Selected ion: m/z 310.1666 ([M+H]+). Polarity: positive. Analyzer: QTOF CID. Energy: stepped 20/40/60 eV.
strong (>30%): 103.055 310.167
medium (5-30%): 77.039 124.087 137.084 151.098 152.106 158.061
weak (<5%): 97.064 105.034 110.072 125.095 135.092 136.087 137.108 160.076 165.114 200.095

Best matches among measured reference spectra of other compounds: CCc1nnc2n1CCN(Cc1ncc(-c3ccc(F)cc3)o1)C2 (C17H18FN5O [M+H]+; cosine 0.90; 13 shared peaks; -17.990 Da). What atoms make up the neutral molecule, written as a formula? C17H19N5O. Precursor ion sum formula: C17H20N5O+. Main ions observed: 158.061 C10H8NO+, 151.098 C7H11N4+, 124.087 C6H10N3+. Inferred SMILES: CCc1nnc2n1CCN(Cc1ncc(-c3ccccc3)o1)C2.
